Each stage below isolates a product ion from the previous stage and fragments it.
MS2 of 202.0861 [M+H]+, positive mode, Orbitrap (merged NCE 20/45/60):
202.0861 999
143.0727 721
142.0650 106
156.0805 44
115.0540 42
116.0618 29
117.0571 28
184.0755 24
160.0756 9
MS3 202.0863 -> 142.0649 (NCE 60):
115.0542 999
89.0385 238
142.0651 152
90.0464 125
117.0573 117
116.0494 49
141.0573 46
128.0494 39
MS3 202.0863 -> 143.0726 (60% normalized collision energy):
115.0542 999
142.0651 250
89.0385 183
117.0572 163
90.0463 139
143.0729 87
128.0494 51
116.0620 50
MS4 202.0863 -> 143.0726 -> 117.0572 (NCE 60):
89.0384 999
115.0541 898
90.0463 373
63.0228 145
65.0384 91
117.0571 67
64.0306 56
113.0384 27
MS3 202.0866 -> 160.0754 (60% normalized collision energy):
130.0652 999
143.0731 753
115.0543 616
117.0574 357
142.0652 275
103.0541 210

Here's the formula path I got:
C12H12NO2+ -(C2H4O2)-> C10H8N+
C12H12NO2+ -(C2H3O2)-> C10H9N+ -(C2H2)-> C8H7N+
C12H12NO2+ -(C2H2O)-> C10H10NO+
So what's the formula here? C12H11NO2. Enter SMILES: O=C(O)CCc1cnc2ccccc2c1. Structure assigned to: 3-(QUINOLIN-3-YL)PROPANOIC ACID.
